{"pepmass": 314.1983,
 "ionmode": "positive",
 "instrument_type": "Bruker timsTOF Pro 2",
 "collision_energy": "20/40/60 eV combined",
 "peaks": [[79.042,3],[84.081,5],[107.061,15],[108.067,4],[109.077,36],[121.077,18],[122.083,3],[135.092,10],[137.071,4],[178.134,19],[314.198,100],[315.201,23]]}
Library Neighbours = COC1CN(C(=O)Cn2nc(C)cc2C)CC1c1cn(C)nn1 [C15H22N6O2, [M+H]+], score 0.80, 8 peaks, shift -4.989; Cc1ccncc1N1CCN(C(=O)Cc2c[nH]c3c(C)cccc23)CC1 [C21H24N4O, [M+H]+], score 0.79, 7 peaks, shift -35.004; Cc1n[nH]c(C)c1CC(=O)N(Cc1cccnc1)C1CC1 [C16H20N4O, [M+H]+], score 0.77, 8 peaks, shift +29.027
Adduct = [M+H]+
Candidate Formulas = C17H23N5O (+2.4 ppm), C12H23F4N5 (+6.6 ppm), C13H29ClFN3O2 (-7.1 ppm), C14H27N5OS (-8.3 ppm); 16 CHNOPSFCl formulas within 10 ppm
Formula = C17H23N5O
Precursor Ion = C17H24N5O+
Groups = amide; pyridine; pyrazole
Smiles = Cc1n[nH]c(C)c1CC(=O)N1CCCN(c2ccncc2)CC1
